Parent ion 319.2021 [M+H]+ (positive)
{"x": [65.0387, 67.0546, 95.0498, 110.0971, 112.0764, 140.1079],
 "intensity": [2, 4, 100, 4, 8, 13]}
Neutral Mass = 318.1943
Candidate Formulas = C18H26N2O3 (+1.5 ppm), C15H27FN2O4 (-2.1 ppm), C12H27N6O2P (+4.8 ppm), C13H26F4N2O2 (+5.6 ppm); 18 CHNOPSFCl formulas within 10 ppm
Formula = C18H26N2O3
Smiles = Cc1ccc(CN(C(=O)CN2CCOC3CCCC32)C2CC2)o1
Instrument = Bruker timsTOF Pro 2
Collision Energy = 60 eV
Ccs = 176.6
